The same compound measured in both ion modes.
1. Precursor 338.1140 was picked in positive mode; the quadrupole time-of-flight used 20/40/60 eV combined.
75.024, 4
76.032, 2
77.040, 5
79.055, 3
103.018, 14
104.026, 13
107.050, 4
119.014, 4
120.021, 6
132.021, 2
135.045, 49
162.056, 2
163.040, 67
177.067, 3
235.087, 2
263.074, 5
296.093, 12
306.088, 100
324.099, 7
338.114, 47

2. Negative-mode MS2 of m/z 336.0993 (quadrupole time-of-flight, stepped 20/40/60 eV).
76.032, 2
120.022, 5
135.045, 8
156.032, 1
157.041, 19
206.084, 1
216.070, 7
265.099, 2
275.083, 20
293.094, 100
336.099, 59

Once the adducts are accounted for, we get 337.1067 from 338.1140 as [M+H]+, 337.1066 from 336.0993 as [M-H]-.
Formula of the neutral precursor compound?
C18H15N3O4
Q: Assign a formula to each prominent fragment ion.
from the [M+H]+ precursor, 324.099 C17H14N3O4+; 306.088 C17H12N3O3+; 163.040 C9H7O3+; 135.045 C8H7O2+; 103.018 C7H3O+
Canonical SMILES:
COC(=O)c1ccc(C(=O)Nc2ccc(-c3nnco3)cc2C)cc1
Name:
methyl 4-{[2-methyl-4-(1,3,4-oxadiazol-2-yl)phenyl]carbamoyl}benzoate
